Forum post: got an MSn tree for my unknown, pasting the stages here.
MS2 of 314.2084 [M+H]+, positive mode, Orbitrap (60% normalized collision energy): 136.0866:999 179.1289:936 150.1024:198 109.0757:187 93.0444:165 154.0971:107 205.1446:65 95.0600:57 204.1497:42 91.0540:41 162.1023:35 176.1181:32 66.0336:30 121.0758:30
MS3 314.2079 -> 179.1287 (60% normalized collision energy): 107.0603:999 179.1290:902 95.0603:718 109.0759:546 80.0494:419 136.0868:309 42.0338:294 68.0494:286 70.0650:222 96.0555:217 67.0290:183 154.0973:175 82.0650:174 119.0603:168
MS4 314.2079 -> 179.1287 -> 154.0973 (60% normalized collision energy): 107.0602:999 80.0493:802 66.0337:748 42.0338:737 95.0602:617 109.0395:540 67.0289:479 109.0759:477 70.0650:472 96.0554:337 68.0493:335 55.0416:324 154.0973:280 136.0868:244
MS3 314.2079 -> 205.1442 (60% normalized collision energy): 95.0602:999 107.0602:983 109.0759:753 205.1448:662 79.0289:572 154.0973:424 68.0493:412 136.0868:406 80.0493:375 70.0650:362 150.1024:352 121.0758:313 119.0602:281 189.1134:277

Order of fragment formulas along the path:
C16H24N7+ -(C7H9N3)-> C9H15N4+
C16H24N7+ -(C5H7N3)-> C11H17N4+
1. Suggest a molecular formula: C16H23N7
2. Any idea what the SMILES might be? Cc1cc(N(C)C)nc(N2CCN(c3nccnc3C)CC2)n1
